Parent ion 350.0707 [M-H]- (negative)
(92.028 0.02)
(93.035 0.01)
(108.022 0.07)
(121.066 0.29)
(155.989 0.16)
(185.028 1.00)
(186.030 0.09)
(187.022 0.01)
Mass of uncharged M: 351.0777. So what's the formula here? C16H17NO6S. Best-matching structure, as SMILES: CCOc1ccc(S(=O)(=O)Nc2ccc(OCC(=O)O)cc2)cc1. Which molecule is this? 2-[4-(4-ethoxybenzenesulfonamido)phenoxy]acetic acid. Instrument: Bruker timsTOF Pro 2. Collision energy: 40 eV. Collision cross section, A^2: 171.1.
